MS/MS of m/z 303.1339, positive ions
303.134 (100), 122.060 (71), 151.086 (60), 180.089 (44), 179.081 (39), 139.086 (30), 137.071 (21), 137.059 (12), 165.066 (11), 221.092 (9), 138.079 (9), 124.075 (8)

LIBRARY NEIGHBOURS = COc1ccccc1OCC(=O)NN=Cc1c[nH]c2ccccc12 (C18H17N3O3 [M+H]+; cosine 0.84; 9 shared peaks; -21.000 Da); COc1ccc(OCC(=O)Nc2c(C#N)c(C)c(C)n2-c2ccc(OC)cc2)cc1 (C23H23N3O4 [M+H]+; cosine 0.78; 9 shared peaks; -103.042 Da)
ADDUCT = [M+H]+
FORMULA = C16H18N2O4
FRAGMENTS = 180.089 C9H12N2O2+, 179.081 C9H11N2O2+, 165.066 C8H9N2O2+, 151.086 C8H11N2O+, 139.086 C7H11N2O+, 137.071 C7H9N2O+, 137.059 C8H9O2+, 122.060 C7H8NO+
SMILES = COc1ccc(OCC(=O)NN=C(C)c2ccc(C)o2)cc1
INSTRUMENT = Orbitrap ID-X
COLLISION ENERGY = NCE 20
